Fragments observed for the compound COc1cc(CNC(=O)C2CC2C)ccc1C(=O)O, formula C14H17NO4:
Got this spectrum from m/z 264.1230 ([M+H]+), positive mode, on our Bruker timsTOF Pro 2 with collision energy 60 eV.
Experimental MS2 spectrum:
Tall (>30%): m/z 94.042 [C6H6O+] / 122.037 [C7H6O2+] / 137.060 [C8H9O2+]
Medium (5-30%): m/z 77.039 [C6H5+] / 89.039 [C7H5+] / 90.047 [C7H6+] / 91.055 [C7H7+] / 105.033 [C7H5O+] / 107.050 [C7H7O+] / 135.044 [C8H7O2+]
Short (<5%): m/z 78.046 [C6H6+] / 79.054 [C6H7+] / 83.050 [C5H7O+] / 93.057 [C6H7N+] / 119.049 [C8H7O+] / 134.061 [C8H8NO+]
